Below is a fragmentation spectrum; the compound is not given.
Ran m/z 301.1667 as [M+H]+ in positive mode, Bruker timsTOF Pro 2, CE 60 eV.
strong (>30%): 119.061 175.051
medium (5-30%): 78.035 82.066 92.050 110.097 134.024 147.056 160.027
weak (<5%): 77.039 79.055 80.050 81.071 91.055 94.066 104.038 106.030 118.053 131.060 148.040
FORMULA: C16H20N4O2
SMILES: Cn1cc(-c2ccoc2C(=O)NC2CCNC23CCC3)cn1
